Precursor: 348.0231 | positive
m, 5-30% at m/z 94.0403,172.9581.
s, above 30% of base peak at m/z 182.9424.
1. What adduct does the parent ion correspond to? [M+H]+
2. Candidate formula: C16H14BrNO3
3. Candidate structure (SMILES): c1cc(NC(=O)CC)ccc1OC(=O)c1ccccc1Br
4. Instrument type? Orbitrap ID-X
5. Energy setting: 60% (normalized)
